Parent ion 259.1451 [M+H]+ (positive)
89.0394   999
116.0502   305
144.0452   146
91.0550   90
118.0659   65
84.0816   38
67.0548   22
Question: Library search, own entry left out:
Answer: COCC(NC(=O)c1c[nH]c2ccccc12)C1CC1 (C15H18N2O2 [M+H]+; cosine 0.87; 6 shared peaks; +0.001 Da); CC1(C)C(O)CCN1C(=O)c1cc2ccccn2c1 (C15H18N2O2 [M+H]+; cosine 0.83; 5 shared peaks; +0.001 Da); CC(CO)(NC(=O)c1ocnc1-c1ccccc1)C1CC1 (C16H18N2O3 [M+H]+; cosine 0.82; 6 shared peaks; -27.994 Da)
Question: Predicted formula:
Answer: C15H18N2O2
Question: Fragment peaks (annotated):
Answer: 144.0452 C9H6NO+; 118.0659 C8H8N+; 116.0502 C8H6N+
Question: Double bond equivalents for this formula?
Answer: 8
Question: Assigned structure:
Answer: COC1CCCC1NC(=O)c1cc2ccccc2[nH]1
Question: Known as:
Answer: rac-N-[(1R,2R)-2-methoxycyclopentyl]-1H-indole-2-carboxamide
Question: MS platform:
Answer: Bruker timsTOF Pro 2
Question: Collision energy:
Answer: 60 eV
Question: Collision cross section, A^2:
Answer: 161.7
